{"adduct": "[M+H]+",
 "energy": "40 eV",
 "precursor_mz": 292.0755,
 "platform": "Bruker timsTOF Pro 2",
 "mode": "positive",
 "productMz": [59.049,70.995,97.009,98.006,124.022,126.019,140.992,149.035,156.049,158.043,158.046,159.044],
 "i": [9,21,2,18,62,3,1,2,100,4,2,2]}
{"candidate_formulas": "C21H9NO (-0.7 ppm), C13H13N3O3S (+1.6 ppm), C8H16F3N3OS2 (-1.6 ppm), C7H19Cl2N5OS (-1.8 ppm), C10H15Cl2N5O (+9.8 ppm); 51 CHNOPSFCl formulas within 10 ppm", "formula": "C13H13N3O3S", "precursor_ion": "C13H14N3O3S+", "smiles": "COC(C)c1nc(Cn2c(=O)oc3cccnc32)cs1", "name": "3-{[2-(1-methoxyethyl)-1,3-thiazol-4-yl]methyl}-2H,3H-[1,3]oxazolo[4,5-b]pyridin-2-one"}
